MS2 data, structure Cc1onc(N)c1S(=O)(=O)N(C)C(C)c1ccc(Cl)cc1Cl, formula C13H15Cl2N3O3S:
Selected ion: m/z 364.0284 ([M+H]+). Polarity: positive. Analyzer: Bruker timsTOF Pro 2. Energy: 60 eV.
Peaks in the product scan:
MAJOR [> 30 %] at m/z 102.047 [C8H6+], 137.016 [C8H6Cl+], 101.039 [C8H5+].
MODERATE [5–30 %] at m/z 172.992 [C8H7Cl2+], 75.024 [C6H3+].
MINOR [≤ 5 %] at m/z 129.045, 111.000 [C6H4Cl+], 74.016 [C6H2+].
Collision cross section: 169.7
